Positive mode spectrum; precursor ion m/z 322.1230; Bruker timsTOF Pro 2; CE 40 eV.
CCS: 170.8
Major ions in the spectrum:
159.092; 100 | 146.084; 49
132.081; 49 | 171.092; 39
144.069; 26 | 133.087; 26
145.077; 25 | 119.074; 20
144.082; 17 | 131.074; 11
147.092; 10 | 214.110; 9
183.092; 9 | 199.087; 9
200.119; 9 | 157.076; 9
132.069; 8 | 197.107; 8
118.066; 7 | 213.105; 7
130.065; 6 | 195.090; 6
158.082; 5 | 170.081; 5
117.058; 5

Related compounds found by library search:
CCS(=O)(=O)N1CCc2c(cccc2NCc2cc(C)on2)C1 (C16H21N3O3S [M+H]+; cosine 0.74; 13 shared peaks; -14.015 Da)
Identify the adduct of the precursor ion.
[M+H]+
Which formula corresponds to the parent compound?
C15H19N3O3S
Structure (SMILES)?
Cc1cc(CNc2cccc3c2CCN(S(C)(=O)=O)C3)no1
